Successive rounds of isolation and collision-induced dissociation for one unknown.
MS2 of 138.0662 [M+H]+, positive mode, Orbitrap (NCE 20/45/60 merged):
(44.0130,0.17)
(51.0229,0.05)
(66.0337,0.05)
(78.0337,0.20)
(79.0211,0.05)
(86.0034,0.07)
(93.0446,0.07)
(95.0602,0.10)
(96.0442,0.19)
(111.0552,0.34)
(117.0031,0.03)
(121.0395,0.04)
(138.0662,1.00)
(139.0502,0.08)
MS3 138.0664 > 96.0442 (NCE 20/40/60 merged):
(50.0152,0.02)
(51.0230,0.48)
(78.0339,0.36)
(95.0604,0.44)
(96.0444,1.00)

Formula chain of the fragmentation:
C6H8N3O+ -(CH2N2)-> C5H6NO+
{"formula": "C6H7N3O", "np_class": "Alkaloids; Peptide alkaloids; Simple amide alkaloids", "smiles": "NC(=O)c1ccc(N)nc1", "name": "6-aminonicotinamide"}
